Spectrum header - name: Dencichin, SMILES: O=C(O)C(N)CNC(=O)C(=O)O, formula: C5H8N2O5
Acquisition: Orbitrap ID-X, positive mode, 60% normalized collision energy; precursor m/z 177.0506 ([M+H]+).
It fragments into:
* 59.060	1.00
* 42.034	0.96
* 76.998	0.34
* 70.028	0.34
* 88.039	0.33
* 57.044	0.28
* 95.008	0.26
* 85.039	0.17
* 43.018	0.11
